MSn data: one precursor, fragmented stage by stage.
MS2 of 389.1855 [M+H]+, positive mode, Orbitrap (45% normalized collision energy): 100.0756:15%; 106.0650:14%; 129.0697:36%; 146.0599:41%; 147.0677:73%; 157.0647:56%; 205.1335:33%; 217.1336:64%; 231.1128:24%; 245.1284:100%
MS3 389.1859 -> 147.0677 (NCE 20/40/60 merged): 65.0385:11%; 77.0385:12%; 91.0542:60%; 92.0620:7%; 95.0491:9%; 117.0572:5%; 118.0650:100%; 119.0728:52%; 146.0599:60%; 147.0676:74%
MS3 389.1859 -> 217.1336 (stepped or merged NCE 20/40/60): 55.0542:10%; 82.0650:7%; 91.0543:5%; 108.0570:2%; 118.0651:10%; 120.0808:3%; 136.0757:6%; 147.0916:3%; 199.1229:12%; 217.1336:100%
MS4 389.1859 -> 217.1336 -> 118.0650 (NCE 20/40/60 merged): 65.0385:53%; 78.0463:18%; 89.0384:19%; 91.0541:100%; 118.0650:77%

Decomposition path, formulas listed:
C24H25N2O3+ -(C15H16NO2)-> C9H9NO+
C24H25N2O3+ -(C11H8O2)-> C13H17N2O+ -(C5H9NO)-> C8H8N+
Assigned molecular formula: C24H24N2O3. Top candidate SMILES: c12ccccc1cc(OCC(=O)Nc1ccc(N3CCCCC3=O)c(C)c1)cc2.
